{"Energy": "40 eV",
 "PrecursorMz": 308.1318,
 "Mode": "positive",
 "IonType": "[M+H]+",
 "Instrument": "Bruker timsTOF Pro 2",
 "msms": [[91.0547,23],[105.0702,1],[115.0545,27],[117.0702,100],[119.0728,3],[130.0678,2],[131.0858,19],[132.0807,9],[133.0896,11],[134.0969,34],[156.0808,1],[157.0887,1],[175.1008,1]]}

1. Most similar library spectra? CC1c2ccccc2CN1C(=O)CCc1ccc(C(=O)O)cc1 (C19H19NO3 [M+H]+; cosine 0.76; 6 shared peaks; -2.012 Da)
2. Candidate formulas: C16H21NO3S (+1.0 ppm), C14H23F2NS2 (+1.7 ppm), C15H24Cl2FN (-8.0 ppm), C16H18FNO4 (+8.3 ppm); 33 CHNOPSFCl formulas within 10 ppm
3. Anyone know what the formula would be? C16H21NO3S
4. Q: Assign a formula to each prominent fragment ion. 134.0969 C9H12N+; 117.0702 C9H9+; 115.0545 C9H7+
5. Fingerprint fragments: 91.0547 = benzyl/tropylium
6. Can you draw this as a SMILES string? O=C(CS(=O)(=O)C1CCCC1)NC1CC1c1ccccc1
